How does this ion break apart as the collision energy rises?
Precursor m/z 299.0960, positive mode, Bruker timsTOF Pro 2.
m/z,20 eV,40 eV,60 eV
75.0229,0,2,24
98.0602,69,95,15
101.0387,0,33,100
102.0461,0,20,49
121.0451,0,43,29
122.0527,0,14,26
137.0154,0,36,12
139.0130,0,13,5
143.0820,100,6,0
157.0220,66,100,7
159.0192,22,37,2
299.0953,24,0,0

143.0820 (C6H11N2O2+) dominates at low energy and 101.0387 (C8H5+) at high energy.
How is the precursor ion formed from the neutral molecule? [M+H]+. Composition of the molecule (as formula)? C14H16ClFN2O2. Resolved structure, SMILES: CC(NC(=O)C1CCCC(=O)N1)c1cccc(Cl)c1F.
